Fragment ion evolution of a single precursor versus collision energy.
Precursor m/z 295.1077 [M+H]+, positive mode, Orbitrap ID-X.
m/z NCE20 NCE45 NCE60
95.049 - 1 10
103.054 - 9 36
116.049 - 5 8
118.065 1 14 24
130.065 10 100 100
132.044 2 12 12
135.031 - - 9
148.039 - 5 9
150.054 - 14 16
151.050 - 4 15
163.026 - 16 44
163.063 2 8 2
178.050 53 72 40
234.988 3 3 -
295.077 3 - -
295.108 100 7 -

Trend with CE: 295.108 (C17H15N2O3+) dominant early, 130.065 (C9H8N+) dominant late.
Fragments	178.050 C9H8NO3+, 163.026 C8H5NO3+, 150.054 C8H8NO2+, 132.044 C8H6NO+, 130.065 C9H8N+, 118.065 C8H8N+, 103.054 C8H7+
Formula	C17H14N2O3
Smiles	COc1cc2c(cc1O)N=CC1Cc3ccccc3N1C2=O
